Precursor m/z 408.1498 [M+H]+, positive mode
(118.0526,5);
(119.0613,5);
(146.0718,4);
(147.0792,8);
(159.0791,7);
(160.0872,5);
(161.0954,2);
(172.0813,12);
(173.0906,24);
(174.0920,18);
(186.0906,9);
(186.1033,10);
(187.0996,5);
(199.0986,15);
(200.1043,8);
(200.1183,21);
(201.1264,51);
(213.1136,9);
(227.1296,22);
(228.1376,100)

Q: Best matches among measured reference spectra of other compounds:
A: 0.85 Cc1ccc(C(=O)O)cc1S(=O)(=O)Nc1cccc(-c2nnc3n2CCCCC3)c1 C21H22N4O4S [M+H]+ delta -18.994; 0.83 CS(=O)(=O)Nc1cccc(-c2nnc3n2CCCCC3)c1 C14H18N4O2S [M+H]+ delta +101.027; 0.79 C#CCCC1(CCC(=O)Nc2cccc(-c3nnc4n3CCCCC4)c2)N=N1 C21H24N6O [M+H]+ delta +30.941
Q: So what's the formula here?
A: C21H21N5O2S
Q: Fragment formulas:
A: 227.1296 C13H15N4+; 200.1183 C12H14N3+; 199.0986 C11H11N4+
Q: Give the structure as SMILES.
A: N#Cc1ccc(CS(=O)(=O)Nc2cccc(-c3nnc4n3CCCCC4)c2)cc1
Q: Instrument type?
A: Bruker timsTOF Pro 2
Q: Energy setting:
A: 60 eV
Q: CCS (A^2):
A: 187.9
